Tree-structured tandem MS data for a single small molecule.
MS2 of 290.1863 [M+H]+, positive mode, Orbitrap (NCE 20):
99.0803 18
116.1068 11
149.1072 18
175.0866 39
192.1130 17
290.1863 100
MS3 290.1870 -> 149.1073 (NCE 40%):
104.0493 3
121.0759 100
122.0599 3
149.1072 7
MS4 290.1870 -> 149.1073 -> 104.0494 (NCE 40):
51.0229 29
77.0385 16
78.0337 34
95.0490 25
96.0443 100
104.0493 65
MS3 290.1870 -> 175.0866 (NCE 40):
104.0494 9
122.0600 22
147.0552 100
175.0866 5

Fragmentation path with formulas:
C16H24N3O2+ -(C7H11NO2)-> C9H13N2+ -(C2H7N)-> C7H6N+
C16H24N3O2+ -(C6H13NO)-> C10H11N2O+
formula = C16H23N3O2
smiles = CC1OCCC1(C)NC(=O)Nc1ccc(C2CCC2)cn1
